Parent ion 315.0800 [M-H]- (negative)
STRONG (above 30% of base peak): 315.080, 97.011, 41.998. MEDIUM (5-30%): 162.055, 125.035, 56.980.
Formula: C16H16N2O3S
Precursor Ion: C16H15N2O3S-
Smiles: Cc1csc(C(=O)NCc2ccc(-c3c(C)noc3C)o2)c1
Instrument: Orbitrap ID-X
Collision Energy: stepped or merged NCE 20/30/60
